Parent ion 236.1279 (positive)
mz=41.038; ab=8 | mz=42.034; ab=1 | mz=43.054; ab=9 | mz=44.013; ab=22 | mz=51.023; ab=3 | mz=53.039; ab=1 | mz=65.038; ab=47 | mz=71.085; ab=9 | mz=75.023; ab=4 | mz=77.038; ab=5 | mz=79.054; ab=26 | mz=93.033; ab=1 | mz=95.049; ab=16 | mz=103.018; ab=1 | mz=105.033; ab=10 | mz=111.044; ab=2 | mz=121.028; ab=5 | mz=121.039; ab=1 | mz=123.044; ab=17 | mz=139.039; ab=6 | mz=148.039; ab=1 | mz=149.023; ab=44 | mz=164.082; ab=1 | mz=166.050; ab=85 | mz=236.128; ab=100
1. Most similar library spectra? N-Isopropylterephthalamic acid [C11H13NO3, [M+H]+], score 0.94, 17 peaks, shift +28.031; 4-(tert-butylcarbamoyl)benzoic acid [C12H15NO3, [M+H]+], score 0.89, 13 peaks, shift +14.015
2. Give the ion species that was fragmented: [M+H]+
3. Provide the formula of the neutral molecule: C13H17NO3
4. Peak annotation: 166.050 C8H8NO3+; 149.023 C8H5O3+; 123.044 C7H7O2+; 79.054 C6H7+; 44.013 CH2NO+
5. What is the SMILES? CC(C)(C)CNC(=O)c1ccc(C(=O)O)cc1
6. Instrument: Orbitrap ID-X, MSn scans merged into one pseudo-MS2
7. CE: stepped or merged NCE 20/30/40/60
